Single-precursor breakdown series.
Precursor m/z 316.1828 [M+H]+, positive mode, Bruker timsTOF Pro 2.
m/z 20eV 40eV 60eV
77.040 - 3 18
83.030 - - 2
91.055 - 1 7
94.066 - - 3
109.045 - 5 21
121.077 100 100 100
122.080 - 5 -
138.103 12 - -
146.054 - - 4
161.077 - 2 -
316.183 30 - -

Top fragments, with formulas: 109.045 C7H6F+. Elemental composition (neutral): C18H22FN3O. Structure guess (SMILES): CC(CC(=O)NCc1cc2n(n1)CCC2)Cc1cccc(F)c1.
